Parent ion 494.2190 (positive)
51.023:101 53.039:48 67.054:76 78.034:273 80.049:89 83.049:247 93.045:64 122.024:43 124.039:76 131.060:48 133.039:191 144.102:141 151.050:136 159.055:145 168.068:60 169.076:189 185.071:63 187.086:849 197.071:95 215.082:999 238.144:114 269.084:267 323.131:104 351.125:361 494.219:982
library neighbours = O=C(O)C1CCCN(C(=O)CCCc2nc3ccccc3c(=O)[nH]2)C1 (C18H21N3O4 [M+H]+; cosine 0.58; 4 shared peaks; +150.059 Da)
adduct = [M+H]+
neutral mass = 493.2125
formula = C26H28FN5O4
fragments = 351.125 C19H16FN4O2+, 269.084 C14H10FN4O+, 187.086 C11H11N2O+, 83.049 C5H7O+, 78.034 C5H4N+
smiles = O=C(C1CCN(c2ncccc2-c2nc(-c3cccc(F)c3)no2)CC1)N1CCC2(CC1)OCCO2
instrument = Orbitrap ID-X, MSn scans merged into one pseudo-MS2
collision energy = NCE 20/40/45/60 merged
